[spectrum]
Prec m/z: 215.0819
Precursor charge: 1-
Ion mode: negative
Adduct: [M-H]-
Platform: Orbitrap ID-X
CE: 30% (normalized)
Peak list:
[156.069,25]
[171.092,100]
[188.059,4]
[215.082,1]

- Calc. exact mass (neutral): 216.0899
- So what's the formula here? C12H12N2O2
- What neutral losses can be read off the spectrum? CO2 (carbon dioxide) to 171.092
- Which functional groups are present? carboxylic acid; benzene ring; imidazole
- Suggested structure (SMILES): CCc1[nH]c(-c2ccccc2)nc1C(=O)O
